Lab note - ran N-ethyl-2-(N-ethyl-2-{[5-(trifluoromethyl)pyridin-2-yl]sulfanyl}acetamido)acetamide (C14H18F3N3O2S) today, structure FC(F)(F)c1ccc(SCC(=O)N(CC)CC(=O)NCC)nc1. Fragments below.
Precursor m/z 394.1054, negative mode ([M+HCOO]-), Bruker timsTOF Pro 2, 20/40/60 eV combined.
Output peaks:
<peaks>
151.998 <195>
155.082 <105>
169.987 <226>
172.005 <277>
177.994 <815>
192.009 <695>
217.989 <999>
348.101 <197>
</peaks>
